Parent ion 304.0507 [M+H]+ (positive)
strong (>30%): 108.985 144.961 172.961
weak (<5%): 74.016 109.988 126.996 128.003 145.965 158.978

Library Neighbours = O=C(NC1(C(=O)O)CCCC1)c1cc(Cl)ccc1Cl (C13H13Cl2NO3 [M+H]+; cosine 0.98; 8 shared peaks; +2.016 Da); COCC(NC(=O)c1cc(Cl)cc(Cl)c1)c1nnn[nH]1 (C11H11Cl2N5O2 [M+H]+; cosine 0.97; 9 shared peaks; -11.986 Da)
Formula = C13H15Cl2NO3
Precursor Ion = C13H16Cl2NO3+
Smiles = COC1CC(CO)N(C(=O)c2cc(Cl)ccc2Cl)C1
Name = [(2S,4R)-1-(2,5-dichlorobenzoyl)-4-methoxypyrrolidin-2-yl]methanol
Instrument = Bruker timsTOF Pro 2
Collision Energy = 60 eV
Ccs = 162.2
